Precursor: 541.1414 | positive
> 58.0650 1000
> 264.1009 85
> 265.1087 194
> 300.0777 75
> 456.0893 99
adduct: [M+H]+
formula: C25H25ClN6O4S
fragments: 456.0893 C21H19ClN5O3S+, 265.1087 C15H13N4O+, 58.0650 C3H8N+
class: Amino acids, peptides, and analogues
name: Pilaralisib
smiles: COc1ccc(Cl)c(Nc2nc3ccccc3nc2NS(=O)(=O)c2cccc(NC(=O)C(C)(C)N)c2)c1
instrument: Orbitrap ID-X
collision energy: NCE 30
